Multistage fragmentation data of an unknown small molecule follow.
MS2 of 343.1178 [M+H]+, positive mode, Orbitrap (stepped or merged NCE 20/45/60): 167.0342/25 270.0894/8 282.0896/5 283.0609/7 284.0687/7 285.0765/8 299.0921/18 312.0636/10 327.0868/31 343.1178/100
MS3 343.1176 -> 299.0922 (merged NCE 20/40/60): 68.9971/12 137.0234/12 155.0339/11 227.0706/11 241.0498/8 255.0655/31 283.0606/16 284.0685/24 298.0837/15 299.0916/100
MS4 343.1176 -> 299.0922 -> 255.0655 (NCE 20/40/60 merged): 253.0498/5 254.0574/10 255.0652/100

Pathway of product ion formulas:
C19H19O6+ -(C2H4O)-> C17H15O5+ -(C2H4O)-> C15H11O4+
- Formula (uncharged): C19H18O6
- Give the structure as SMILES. COc1cc(OC)c2c(=O)cc(-c3ccc(OC)c(OC)c3)oc2c1
- Molecule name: 5,7,3',4'-Tetramethoxyflavone
- Producer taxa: Kaempferia parviflora, Boesenbergia rotunda, Piper porphyrophyllum, among others
